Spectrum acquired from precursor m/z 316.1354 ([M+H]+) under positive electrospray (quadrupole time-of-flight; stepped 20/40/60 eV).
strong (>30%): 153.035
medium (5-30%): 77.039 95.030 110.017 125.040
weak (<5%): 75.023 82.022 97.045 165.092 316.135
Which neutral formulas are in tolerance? C11H24ClFN3O2P (+0.8 ppm), C18H18FNO3 (+3.3 ppm), C8H22FN7OS2 (-9.5 ppm); 41 CHNOPSFCl formulas within 10 ppm
Molecular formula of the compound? C18H18FNO3
In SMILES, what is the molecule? COc1cccc(C2(NC(=O)c3cccc(OC)c3F)CC2)c1
